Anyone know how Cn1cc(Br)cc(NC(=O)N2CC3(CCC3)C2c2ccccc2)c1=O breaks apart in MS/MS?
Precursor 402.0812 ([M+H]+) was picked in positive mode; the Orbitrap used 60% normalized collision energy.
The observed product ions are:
(67.0415,3) | (91.0540,11) (C7H7+) | (94.0523,6) (C5H6N2+) | (95.0602,7) (C5H7N2+) | (96.0680,9) (C5H8N2+) | (96.0805,3) (C6H10N+) | (106.0524,2) (C6H6N2+) | (115.0540,5) (C9H7+) | (124.0629,26) (C6H8N2O+) | (128.0618,3) (C10H8+) | (129.0696,22) (C10H9+) | (142.0775,3) (C11H10+) | (150.0421,2) (C7H6N2O2+) | (157.1008,2) (C12H13+) | (172.9707,62) (C5H6BrN2+) | (187.9577,5) (C5H5BrN2O+) | (200.9655,30) (C6H6BrN2O+) | (202.9811,78) (C6H8BrN2O+) | (228.9605,100) (C7H6BrN2O2+)
